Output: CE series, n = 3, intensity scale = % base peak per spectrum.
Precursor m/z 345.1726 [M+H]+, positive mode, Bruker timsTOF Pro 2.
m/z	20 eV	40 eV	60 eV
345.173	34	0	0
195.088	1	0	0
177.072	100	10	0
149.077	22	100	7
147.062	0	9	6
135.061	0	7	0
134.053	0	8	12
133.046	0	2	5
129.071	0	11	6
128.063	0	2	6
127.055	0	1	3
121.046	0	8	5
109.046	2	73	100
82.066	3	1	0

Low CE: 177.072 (C11H10FO+) most intense. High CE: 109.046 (C7H6F+) most intense.
Major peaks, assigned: 177.072 C11H10FO+; 149.077 C10H10F+; 134.053 C9H7F+; 109.046 C7H6F+. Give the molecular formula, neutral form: C18H21FN4O2. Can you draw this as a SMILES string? O=C(N1CCC(O)(Cn2ccnn2)C1)C1(Cc2ccccc2F)CC1.
